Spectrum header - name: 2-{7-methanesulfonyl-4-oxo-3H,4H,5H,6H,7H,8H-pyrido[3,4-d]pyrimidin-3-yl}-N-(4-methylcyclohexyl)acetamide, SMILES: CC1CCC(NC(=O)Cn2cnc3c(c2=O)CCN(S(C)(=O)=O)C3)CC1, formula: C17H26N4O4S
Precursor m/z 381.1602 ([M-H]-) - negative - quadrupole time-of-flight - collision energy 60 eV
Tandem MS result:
* Peak: 78.9867 / 100
* Peak: 63.9637 / 38
* Peak: 150.0677 / 37
* Peak: 148.0516 / 13
* Peak: 228.0466 / 6
* Peak: 121.0434 / 5
* Peak: 123.0559 / 5
* Peak: 162.0652 / 3
